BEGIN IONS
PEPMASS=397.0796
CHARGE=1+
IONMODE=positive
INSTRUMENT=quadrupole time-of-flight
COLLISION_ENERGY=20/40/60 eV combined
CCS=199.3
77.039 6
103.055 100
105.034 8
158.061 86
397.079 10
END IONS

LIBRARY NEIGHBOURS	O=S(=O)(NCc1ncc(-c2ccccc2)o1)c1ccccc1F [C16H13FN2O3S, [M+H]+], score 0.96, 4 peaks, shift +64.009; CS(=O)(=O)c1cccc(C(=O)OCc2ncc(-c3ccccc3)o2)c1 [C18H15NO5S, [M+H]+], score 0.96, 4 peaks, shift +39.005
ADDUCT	[M+H]+
FORMULA	C19H16N4O2S2
FRAGMENTS	158.061 C10H8NO+, 105.034 C7H5O+, 77.039 C6H5+
DIAGNOSTIC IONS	77.039 = phenyl
SMILES	COc1ccccc1Nc1nnc(SCc2ncc(-c3ccccc3)o2)s1
NAME	N-(2-methoxyphenyl)-5-{[(5-phenyl-1,3-oxazol-2-yl)methyl]sulfanyl}-1,3,4-thiadiazol-2-amine
